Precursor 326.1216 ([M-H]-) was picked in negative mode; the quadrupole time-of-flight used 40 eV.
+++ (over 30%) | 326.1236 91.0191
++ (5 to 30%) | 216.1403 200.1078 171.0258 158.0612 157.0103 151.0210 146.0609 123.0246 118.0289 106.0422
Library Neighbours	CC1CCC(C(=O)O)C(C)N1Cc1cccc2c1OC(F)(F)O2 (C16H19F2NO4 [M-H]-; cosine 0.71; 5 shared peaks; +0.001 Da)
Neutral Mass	327.1282
Formula	C16H19F2NO4
Precursor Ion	C16H18F2NO4-
Smiles	CC1CC(C(=O)O)CC(C)N1Cc1cccc2c1OC(F)(F)O2
